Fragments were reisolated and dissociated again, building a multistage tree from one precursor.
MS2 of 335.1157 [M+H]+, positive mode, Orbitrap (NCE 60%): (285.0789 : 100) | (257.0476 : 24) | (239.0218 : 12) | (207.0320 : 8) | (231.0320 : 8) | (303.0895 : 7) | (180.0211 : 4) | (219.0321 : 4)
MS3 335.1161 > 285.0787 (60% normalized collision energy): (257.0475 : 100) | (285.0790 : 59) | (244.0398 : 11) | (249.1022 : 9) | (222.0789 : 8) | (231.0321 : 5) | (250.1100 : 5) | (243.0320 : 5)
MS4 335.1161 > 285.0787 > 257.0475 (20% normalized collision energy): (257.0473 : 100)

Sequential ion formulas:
C17H20ClN2O3+ -(CH6O2)-> C16H14ClN2O+ -(C2H4)-> C14H10ClN2O+
Question: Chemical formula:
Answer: C17H19ClN2O3
Question: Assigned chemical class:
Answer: Organoheterocyclic compounds > Quinolines and derivatives > Quinolones and derivatives
Question: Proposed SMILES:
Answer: O=C(OC)c1c(NC2CCCCC2)c2cccc(Cl)c2[nH]c1=O
Question: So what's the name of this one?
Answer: METHYL 8-CHLORO-4-(CYCLOHEXYLAMINO)-2-OXO-1,2-DIHYDROQUINOLINE-3-CARBOXYLATE
